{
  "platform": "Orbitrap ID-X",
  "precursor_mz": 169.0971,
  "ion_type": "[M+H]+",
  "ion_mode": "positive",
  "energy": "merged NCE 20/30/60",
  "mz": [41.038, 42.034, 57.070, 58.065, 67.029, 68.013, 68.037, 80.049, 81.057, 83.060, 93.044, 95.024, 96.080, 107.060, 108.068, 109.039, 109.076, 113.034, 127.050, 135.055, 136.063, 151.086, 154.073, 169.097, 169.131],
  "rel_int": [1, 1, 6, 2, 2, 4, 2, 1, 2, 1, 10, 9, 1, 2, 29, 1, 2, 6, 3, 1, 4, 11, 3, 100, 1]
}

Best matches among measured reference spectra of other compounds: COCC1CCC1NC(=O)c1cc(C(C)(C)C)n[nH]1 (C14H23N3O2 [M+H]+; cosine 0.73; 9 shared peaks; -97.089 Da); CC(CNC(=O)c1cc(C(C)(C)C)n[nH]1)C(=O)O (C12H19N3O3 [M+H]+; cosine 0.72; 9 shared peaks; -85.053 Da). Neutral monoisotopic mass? 168.0899. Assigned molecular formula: C8H12N2O2. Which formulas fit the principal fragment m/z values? 151.086 C8H11N2O+, 108.068 C6H8N2+, 93.044 C5H5N2+. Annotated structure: CC(C)(C)c1[nH]cnc1C(=O)O.
